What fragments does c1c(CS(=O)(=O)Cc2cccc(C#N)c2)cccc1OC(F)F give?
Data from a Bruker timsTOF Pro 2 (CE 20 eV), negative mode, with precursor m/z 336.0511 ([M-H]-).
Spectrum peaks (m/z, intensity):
m/z 102.035 0.059, 131.037 0.049, 179.005 1.000, 220.001 0.031, 222.092 0.339, 270.072 0.030, 272.090 0.326, 336.051 0.793.
CCS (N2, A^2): 166.0
